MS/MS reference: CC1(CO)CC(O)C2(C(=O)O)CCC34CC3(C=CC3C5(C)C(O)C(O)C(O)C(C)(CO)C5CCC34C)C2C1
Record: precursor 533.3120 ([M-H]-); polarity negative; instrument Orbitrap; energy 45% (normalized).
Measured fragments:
mass/charge,intensity %,label
421.274,16,C28H37O3-
485.289,100,C29H41O6-
515.299,27,C30H43O7-
533.310,48,C30H45O8-
